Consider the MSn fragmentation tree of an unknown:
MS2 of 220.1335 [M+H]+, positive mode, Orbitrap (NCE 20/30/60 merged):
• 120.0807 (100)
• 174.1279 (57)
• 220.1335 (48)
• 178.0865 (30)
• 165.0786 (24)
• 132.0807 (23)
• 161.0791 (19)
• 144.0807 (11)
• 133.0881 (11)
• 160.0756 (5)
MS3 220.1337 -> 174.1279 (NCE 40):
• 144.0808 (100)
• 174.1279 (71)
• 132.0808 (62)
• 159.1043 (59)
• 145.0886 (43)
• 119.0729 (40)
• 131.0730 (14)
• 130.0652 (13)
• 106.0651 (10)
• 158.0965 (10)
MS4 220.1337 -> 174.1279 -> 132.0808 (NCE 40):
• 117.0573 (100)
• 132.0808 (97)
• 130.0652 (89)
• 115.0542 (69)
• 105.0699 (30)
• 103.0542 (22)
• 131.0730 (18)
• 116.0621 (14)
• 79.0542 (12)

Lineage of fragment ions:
C13H18NO2+ -(CH2O2)-> C12H16N+ -(C3H6)-> C9H10N+
What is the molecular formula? C13H17NO2
What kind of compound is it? Phenylpropanoic acids
Inferred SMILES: C=C(C)CNc1ccc(C(C)C(=O)O)cc1
Any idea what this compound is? alminoprofen
